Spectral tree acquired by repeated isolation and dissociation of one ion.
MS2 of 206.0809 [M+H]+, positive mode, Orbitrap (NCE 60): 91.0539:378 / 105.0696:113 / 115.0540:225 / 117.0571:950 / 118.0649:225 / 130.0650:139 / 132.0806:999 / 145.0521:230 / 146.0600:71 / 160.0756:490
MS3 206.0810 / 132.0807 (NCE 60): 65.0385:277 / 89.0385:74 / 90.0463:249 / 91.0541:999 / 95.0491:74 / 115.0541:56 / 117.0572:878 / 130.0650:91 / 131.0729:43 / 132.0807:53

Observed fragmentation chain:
C11H12NO3+, minus C2H2O3 gives C9H10N+
FORMULA: C11H11NO3
SMILES: CN1C(=O)CC(C(=O)O)c2ccccc21
